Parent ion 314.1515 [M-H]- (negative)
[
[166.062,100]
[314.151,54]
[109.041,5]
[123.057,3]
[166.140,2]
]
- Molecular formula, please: C17H21N3O3
- What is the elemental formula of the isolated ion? C17H20N3O3-
- What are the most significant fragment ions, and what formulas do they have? 166.062 C7H8N3O2-; 123.057 C6H7N2O-; 109.041 C5H5N2O-
- Substructures: amide, methoxy, benzene ring
- Assigned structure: COc1ccc(CC(C)N(C)C(=O)c2cc(C(N)=O)c[nH]2)cc1
- MS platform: Bruker timsTOF Pro 2
- Collision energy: 20 eV
- Collision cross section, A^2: 180.7
